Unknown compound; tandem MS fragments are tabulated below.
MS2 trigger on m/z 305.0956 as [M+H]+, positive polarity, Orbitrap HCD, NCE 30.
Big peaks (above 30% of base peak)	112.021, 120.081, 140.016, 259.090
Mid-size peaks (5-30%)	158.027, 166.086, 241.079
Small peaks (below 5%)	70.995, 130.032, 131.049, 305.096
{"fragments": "140.016 C6H6NOS+; 120.081 C8H10N+; 112.021 C5H6NS+", "diagnostic_ions": "120.081 = phenylalanine immonium", "formula": "C15H16N2O3S", "smiles": "Cc1nc(CC(=O)NC(Cc2ccccc2)C(=O)O)cs1", "name": "EiM08-15093"}
